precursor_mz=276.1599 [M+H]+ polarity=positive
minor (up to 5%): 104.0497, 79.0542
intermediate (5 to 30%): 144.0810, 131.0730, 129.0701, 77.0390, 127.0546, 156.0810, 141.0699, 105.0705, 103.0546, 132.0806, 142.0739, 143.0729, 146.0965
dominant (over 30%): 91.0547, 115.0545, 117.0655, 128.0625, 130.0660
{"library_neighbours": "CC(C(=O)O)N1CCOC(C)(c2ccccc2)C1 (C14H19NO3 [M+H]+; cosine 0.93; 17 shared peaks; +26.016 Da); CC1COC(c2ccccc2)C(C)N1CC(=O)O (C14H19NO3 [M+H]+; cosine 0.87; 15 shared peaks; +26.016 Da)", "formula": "C16H21NO3", "fragments": "144.0810 C10H10N+; 130.0660 C9H8N+; 128.0625 C10H8+; 115.0545 C9H7+; 91.0547 C7H7+", "diagnostic_ions": "77.0390 = phenyl", "rdbe": "7", "smiles": "COC1(C(=O)N2CCOC(C)(c3ccccc3)C2)CC1", "instrument": "Bruker timsTOF Pro 2", "collision_energy": "60 eV", "ccs": "160.0"}
